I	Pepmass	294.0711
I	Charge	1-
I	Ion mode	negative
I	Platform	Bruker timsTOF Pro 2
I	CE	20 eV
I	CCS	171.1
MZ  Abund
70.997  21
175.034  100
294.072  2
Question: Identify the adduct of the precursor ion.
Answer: [M-H]-
Question: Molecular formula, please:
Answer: C16H13N3OS
Question: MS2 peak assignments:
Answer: 175.034 C9H7N2S-
Question: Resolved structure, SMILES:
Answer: C(=O)(Nc1ccccc1)c1sc(-c2ccncc2)nc1C
